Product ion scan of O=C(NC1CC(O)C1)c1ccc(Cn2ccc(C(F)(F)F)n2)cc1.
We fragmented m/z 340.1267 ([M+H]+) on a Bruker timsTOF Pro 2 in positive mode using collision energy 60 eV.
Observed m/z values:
77.0388  0.16 "C6H5+"
79.0547  0.07 "C6H7+"
89.0389  0.25 "C7H5+"
91.0544  0.09 "C7H7+"
105.0338  0.07 "C7H5O+"
105.0704  0.17
106.0655  1.00 "C7H8N+"
155.0611  0.11
